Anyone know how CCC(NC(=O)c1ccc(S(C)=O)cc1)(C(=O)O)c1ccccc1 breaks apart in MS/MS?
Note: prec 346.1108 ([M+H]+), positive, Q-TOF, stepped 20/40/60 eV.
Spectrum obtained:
184.043(100.0) (C8H10NO2S+),
167.016(60.8) (C8H7O2S+),
134.097(29.8) (C9H12N+),
121.028(52.7),
120.021(22.9),
107.049(43.7) (C7H7O+),
92.026(25.8),
91.054(29.6) (C7H7+)
CCS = 182.4
